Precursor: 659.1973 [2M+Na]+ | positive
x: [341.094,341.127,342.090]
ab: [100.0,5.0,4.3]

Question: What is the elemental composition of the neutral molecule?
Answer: C16H18N2O3S
Question: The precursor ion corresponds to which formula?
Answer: C32H36N4NaO6S2+
Question: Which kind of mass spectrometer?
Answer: Bruker timsTOF Pro 2
Question: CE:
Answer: 20 eV
Question: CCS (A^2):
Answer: 258.5
